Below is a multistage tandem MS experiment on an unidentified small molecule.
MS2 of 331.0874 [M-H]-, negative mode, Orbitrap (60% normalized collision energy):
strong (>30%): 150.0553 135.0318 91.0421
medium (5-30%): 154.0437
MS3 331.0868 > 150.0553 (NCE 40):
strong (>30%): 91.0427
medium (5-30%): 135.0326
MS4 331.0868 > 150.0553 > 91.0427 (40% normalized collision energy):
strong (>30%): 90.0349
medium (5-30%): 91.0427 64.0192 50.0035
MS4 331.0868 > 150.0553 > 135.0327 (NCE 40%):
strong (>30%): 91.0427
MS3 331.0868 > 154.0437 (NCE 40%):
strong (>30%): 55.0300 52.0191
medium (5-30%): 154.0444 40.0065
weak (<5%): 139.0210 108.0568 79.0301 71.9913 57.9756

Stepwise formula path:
C15H15N4O3S- -(C7H7N3OS)-> C8H8NO2- -(C2H3O2)-> C6H5N-
C15H15N4O3S- -(C7H7N3OS)-> C8H8NO2- -(CH3)-> C7H5NO2-
C15H15N4O3S- -(C9H7NO3)-> C6H8N3S-
Chemical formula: C15H16N4O3S. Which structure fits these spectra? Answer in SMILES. COC(=O)c1ccc(NC(=O)Nc2c3c(nn2C)CSC3)cc1.
